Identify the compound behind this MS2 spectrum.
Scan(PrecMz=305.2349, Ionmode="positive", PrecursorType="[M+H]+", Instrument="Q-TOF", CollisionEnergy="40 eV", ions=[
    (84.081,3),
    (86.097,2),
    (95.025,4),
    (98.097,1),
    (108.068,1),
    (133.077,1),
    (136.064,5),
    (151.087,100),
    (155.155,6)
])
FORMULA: C17H28N4O
GROUPS: amide; tertiary amine; pyrazole
SMILES: CC1CN(C(=O)c2c[nH]nc2C(C)(C)C)CCN(C2CC2)C1
